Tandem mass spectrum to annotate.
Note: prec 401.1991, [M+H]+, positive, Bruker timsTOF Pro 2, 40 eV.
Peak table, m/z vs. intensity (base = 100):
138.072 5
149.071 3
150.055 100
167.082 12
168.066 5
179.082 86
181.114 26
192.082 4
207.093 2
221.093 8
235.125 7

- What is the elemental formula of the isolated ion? C21H26FN4O3+
- Propose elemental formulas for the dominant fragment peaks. 221.093 C11H13N2O3+; 181.114 C10H14FN2+; 179.082 C9H11N2O2+; 167.082 C8H11N2O2+; 150.055 C8H8NO2+
- Which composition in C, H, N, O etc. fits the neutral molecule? C21H25FN4O3
- Unsaturation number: 11
- Moieties: amide; aniline nitrogen; benzene ring; piperazine; aryl fluoride
- SMILES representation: O=C(NCCC(=O)N1CCN(c2ccc(F)cc2)CC1)c1coc(CC2CC2)n1
